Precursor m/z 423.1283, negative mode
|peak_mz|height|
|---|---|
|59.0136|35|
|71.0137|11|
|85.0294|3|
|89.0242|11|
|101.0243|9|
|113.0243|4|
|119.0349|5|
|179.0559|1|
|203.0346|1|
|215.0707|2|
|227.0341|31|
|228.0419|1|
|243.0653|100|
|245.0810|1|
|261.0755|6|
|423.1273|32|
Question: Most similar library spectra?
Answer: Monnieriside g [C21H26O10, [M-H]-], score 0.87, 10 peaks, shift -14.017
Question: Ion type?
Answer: [M-H]-
Question: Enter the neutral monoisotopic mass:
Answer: 424.1369
Question: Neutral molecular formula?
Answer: C20H24O10
Question: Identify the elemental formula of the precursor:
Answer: C20H23O10-
Question: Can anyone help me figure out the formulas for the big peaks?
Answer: 261.0755 C14H13O5-, 243.0653 C14H11O4-, 227.0341 C13H7O4-, 119.0349 C4H7O4-, 101.0243 C4H5O3-, 89.0242 C3H5O3-, 71.0137 C3H3O2-, 59.0136 C2H3O2-
Question: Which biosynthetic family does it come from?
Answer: Shikimates and Phenylpropanoids; Coumarins; Furocoumarins
Question: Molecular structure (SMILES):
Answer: CC(C)(OC1OC(CO)C(O)C(O)C1O)C1Cc2cc3ccc(=O)oc3c(O)c2O1
Question: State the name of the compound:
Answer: Isorutarin
Question: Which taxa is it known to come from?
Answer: Ruta graveolens, Ruta corsica and 1 more
Question: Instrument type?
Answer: Orbitrap ID-X
Question: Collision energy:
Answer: stepped or merged NCE 20/30/60
